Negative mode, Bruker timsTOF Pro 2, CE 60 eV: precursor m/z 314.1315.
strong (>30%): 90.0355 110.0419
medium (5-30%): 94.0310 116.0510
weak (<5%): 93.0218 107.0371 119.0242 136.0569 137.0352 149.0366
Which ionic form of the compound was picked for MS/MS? [M-H]-. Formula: C17H18FN3O2. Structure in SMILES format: O=C(c1cccnc1O)N1CCC(Nc2ccccc2F)CC1.
